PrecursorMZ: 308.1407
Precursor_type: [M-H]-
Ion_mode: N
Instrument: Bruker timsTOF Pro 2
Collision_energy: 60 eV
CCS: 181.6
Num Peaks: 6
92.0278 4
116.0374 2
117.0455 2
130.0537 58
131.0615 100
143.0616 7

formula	C18H19N3O2
smiles	CCOc1ccc(C(=O)NCCc2nc3ccccc3[nH]2)cc1
